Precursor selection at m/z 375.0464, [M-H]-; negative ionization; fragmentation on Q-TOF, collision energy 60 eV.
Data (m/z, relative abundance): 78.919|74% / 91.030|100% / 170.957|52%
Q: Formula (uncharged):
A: C16H17BrN4O2
Q: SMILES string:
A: C1(C(NC(=O)Nc2ccncc2Br)c2ccc(OC)nc2)CC1
